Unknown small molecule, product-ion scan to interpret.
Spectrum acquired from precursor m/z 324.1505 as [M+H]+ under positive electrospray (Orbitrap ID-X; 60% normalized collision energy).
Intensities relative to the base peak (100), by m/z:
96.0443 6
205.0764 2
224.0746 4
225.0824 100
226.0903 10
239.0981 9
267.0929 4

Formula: C19H18FN3O
Smiles: c1cc(F)ccc1-c1nc2ccccn2c1CCC(=O)NC1CC1
